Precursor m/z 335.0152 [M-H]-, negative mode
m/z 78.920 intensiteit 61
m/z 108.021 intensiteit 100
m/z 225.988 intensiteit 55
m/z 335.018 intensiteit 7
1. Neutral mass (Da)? 336.0222
2. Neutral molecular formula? C13H13BrN4O2
3. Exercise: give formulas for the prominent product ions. 225.988 C9H9BrNO-; 108.021 C4H2N3O-; 78.920 Br-
4. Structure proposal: c1cc(Br)cc2c1OC(C)CN2C(=O)Cn1ccnn1
5. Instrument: Bruker timsTOF Pro 2
6. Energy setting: 20/40/60 eV combined
7. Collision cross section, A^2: 169.7
